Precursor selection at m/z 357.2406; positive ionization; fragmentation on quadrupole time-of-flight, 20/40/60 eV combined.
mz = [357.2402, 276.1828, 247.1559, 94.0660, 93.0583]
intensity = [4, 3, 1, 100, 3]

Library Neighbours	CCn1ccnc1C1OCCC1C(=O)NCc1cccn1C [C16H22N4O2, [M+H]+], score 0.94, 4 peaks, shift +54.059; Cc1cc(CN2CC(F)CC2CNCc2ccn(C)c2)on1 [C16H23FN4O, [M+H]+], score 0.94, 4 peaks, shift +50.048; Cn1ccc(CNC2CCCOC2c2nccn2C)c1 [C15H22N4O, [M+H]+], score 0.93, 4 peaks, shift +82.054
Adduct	[M+H]+
Formula	C19H28N6O
Fragments	94.0660 C6H8N+, 93.0583 C6H7N+
Smiles	Cn1cccc1CNC1CCCN(c2cc(N3CCOCC3)ncn2)C1
